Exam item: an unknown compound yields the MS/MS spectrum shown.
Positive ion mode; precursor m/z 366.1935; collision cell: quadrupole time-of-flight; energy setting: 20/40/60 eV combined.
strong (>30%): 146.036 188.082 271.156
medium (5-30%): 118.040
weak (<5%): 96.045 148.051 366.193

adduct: [M+H]+
neutral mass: 365.1852
precursor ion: C20H24N5O2+
fragments: 271.156 C15H19N4O+; 188.082 C10H10N3O+; 146.036 C7H4N3O+; 118.040 C6H4N3+
formula: C20H23N5O2
rdbe: 12
groups: amide, pyridine, piperidine, pyrazole
name: 2-({1-[1-(propan-2-yl)-1H-pyrazolo[3,4-b]pyridine-5-carbonyl]piperidin-4-yl}oxy)pyridine
smiles: CC(C)n1ncc2cc(C(=O)N3CCC(Oc4ccccn4)CC3)cnc21
